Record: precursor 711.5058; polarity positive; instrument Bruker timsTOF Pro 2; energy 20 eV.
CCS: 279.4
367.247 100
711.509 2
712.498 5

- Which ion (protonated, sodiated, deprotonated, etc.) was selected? [2M+Na]+
- Give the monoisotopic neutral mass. 344.2576
- Which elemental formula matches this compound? C20H32N4O
- Which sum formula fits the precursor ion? C40H64N8NaO2+
- Compute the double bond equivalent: 7
